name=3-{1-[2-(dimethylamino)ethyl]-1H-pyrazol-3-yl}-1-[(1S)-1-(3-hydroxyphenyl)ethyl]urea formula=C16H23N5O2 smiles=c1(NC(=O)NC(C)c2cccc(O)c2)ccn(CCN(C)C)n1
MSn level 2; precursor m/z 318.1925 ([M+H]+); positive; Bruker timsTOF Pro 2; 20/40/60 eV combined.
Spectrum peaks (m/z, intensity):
mass/charge | 70.066 | 72.082 | 77.040 | 91.055 | 93.070 | 103.055 | 121.065 | 181.109 | 198.136 | 318.193
Int. | 4 | 73 | 19 | 13 | 10 | 19 | 55 | 5 | 100 | 62
CCS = 176.2
